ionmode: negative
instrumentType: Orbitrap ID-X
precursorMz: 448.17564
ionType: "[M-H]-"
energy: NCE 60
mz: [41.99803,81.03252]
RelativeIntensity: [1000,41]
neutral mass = 449.1830
formula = C21H28ClN5O4
diagnostic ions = 41.99803 = cyanate
smiles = CC1CN(C(=O)Cn2cc(NC(=O)NCC(C)(O)c3cccc(Cl)c3)cn2)CC(C)O1
